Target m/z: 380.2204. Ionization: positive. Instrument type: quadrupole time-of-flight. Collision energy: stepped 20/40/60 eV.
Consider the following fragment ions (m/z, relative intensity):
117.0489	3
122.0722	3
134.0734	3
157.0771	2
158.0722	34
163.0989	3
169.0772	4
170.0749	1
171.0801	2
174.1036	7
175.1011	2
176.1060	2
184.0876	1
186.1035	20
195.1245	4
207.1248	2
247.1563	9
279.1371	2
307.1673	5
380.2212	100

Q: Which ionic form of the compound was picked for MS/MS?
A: [M+H]+
Q: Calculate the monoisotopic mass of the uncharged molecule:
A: 379.2121
Q: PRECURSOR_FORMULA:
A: C20H26N7O+
Q: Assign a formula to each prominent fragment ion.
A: 307.1673 C17H19N6+, 247.1563 C13H19N4O+, 195.1245 C9H15N4O+, 186.1035 C11H12N3+, 174.1036 C10H12N3+, 169.0772 C11H9N2+, 158.0722 C9H8N3+
Q: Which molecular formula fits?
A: C20H25N7O
Q: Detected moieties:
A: amide; aniline nitrogen; nitrile; pyridine; pyrrolidine; pyrimidine
Q: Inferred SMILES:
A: Cc1cc(C#N)cc(NC2CCN(c3nc(C(=O)N(C)C)nc(C)c3C)C2)n1
Q: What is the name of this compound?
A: 4-[(3R)-3-[(4-cyano-6-methylpyridin-2-yl)amino]pyrrolidin-1-yl]-N,N,5,6-tetramethylpyrimidine-2-carboxamide
